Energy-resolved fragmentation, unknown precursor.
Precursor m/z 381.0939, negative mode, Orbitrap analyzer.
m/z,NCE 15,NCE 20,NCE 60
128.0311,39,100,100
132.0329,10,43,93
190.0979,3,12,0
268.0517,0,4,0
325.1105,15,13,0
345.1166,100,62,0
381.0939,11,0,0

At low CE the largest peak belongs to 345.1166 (C17H15F2N4O2-); by high CE, 128.0311 (C6H4F2N-) is largest.
adduct: [M+Cl]-
fragments: 345.1166 C17H15F2N4O2-, 325.1105 C17H14FN4O2-, 190.0979 C10H12N3O-, 128.0311 C6H4F2N-
formula: C17H16F2N4O2
smiles: N(C)(C)Cc1noc2ccc(NC(=O)Nc3c(F)cccc3F)cc12
